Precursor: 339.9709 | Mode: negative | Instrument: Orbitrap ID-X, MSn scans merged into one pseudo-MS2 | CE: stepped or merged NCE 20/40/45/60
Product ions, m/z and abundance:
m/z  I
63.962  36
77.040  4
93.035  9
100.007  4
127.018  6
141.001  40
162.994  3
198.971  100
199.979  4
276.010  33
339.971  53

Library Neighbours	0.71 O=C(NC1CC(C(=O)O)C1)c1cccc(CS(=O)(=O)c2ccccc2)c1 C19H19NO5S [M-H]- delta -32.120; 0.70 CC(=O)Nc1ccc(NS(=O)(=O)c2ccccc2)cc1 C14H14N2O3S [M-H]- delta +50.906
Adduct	[M-H]-
Formula	C13H9Cl2N3O2S
Fragments	198.971 C7H3Cl2N3-; 141.001 C6H5O2S-; 63.962 O2S-
Smiles	O=S(=O)(Nc1nc2cc(Cl)c(Cl)cc2[nH]1)c1ccccc1
